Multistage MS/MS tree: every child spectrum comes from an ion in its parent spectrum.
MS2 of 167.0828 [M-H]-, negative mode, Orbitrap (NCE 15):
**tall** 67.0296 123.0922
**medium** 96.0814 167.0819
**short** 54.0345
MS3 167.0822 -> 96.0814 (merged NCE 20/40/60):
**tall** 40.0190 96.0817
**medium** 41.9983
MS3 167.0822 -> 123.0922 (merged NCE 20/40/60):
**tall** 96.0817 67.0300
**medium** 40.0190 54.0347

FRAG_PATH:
C8H11N2O2- -(CO2)-> C7H11N2-
1. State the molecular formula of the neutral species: C8H12N2O2
2. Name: 1-ISOBUTYL-1H-PYRAZOLE-5-CARBOXYLIC ACID
3. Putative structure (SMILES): n1ccc(C(=O)O)n1CC(C)C
